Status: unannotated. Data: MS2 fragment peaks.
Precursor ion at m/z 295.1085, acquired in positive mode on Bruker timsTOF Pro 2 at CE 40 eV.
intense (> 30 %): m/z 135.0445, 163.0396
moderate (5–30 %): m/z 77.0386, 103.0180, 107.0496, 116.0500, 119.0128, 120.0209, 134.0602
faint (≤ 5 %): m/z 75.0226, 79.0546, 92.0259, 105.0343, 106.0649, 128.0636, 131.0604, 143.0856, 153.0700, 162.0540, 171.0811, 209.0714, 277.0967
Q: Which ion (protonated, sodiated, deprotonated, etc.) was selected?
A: [M+H]+
Q: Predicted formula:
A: C17H14N2O3
Q: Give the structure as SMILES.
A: COC(=O)c1cccc(C(=O)Nc2cccc3[nH]ccc23)c1
